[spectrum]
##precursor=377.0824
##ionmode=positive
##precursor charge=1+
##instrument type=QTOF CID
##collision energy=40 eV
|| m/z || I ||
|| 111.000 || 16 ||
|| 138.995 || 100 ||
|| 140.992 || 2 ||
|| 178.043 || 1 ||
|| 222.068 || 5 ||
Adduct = [M+H]+
Formula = C19H18Cl2N2O2
Smiles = O=C(Nc1ccc(Cl)cc1)C1CCN(C(=O)c2ccc(Cl)cc2)CC1
